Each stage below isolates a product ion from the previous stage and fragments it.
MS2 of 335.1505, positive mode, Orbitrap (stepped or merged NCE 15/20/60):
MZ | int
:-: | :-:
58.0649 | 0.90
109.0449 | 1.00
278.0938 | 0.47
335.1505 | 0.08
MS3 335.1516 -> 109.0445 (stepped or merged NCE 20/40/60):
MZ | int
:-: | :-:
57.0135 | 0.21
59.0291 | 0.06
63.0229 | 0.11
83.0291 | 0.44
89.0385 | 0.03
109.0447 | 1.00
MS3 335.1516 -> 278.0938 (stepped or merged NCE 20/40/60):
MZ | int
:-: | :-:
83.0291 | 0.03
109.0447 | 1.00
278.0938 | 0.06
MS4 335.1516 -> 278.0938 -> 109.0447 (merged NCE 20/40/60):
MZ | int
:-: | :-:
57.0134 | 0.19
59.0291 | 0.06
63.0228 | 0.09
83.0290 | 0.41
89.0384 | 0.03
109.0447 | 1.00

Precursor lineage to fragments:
C16H20FN4O3+ -(C9H14N4O3)-> C7H6F+
C16H20FN4O3+ -(C3H7N)-> C13H13FN3O3+ -(C6H7N3O3)-> C7H6F+
Question: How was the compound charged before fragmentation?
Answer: [M+H]+
Question: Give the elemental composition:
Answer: C16H19FN4O3
Question: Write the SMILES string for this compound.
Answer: Cn1c(C(C)(C)N)nc(C(=O)NCc2ccc(F)cc2)c(O)c1=O
